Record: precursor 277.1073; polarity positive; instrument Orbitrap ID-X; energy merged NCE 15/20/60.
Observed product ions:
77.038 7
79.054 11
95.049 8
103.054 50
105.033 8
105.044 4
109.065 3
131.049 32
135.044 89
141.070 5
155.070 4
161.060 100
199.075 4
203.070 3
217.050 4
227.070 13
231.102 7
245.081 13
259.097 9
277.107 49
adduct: [M+H]+
formula: C15H16O5
fragments: 245.081 C14H13O4+; 161.060 C10H9O2+; 135.044 C8H7O2+; 131.049 C9H7O+; 103.054 C8H7+
np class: Shikimates and Phenylpropanoids; Styrylpyrones
groups: lactone, methoxy, benzene ring
smiles: COC1=CC(=O)OC(CCc2ccc3c(c2)OCO3)C1
name: Dihydromethysticin
